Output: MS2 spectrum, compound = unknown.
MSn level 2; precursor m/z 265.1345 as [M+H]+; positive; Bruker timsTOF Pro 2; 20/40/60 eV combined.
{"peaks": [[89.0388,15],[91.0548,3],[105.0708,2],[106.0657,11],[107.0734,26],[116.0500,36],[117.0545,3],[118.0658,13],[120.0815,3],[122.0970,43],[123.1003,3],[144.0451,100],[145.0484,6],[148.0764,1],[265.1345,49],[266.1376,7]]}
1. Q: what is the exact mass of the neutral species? 264.1263
2. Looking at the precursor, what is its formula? C17H17N2O+
3. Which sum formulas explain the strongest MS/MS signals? 144.0451 C9H6NO+, 122.0970 C8H12N+, 116.0500 C8H6N+
4. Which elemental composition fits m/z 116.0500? C8H6N+
5. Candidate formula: C17H16N2O
6. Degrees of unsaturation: 11
7. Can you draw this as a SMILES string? Cc1ccc(NC(=O)c2c[nH]c3ccccc23)c(C)c1
8. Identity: N-(2,4-dimethylphenyl)-1H-indole-3-carboxamide
